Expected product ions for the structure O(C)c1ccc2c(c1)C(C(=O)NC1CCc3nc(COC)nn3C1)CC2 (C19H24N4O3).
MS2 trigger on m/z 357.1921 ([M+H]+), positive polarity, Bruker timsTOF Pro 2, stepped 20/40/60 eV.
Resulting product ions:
91.0549/4 | 117.0707/3 | 134.0720/71 | 136.0877/15 | 145.0657/15 | 147.0814/14 | 151.0982/3 | 154.0984/6 | 159.0813/4 | 173.0607/8 | 179.0937/10 | 280.1455/7 | 297.1720/48 | 307.1562/3 | 325.1669/100 | 357.1927/100
Ion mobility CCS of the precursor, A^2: 185.9
